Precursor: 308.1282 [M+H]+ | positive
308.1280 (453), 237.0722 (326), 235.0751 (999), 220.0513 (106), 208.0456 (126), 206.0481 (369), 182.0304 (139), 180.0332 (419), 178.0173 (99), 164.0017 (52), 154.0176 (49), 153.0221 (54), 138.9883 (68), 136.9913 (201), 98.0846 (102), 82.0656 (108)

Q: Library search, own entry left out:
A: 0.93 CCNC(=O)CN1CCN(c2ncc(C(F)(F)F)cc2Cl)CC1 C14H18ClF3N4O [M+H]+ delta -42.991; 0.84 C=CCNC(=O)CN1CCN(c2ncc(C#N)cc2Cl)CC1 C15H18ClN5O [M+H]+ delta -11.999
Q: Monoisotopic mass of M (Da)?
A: 307.1200
Q: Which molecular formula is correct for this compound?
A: C14H18ClN5O
Q: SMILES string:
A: CCNC(=O)CN1CCN(c2ncc(C#N)cc2Cl)CC1
Q: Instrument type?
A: Bruker timsTOF Pro 2
Q: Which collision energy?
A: stepped 20/40/60 eV
Q: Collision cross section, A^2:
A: 177.9
